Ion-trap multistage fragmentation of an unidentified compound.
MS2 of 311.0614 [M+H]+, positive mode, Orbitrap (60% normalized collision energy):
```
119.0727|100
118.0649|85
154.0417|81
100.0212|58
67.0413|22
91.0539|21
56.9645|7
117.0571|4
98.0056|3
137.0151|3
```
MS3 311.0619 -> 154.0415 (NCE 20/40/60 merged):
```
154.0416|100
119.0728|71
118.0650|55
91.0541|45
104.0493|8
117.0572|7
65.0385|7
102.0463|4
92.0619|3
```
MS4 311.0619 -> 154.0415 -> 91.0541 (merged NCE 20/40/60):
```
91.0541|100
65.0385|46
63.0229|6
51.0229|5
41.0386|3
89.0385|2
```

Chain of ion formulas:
C14H16ClN2O2S+ -(C6H7NO2S)-> C8H9ClN+ -(CH2ClN)-> C7H7+
Q: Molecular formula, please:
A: C14H15ClN2O2S
Q: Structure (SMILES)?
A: COC(CNC(=O)Nc1cccs1)c1ccccc1Cl
